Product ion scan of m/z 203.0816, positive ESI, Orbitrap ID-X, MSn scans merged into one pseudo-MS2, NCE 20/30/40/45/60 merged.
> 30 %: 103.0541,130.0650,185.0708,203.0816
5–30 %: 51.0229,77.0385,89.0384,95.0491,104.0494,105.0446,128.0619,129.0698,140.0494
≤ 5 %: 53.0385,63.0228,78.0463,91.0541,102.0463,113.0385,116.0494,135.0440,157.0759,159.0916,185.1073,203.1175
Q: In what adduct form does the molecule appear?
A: [M+H]+
Q: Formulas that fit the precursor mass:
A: C11H10N2O2 (+0.5 ppm), C8H14ClF3 (+3.5 ppm), C6H13F3N2S (-4.1 ppm), C6H11ClN6 (+4.7 ppm)
Q: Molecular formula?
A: C11H10N2O2
Q: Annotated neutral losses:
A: H2O (water) to 185.0708
Q: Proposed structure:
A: Cc1c(-c2ccccc2)n[nH]c1C(=O)O
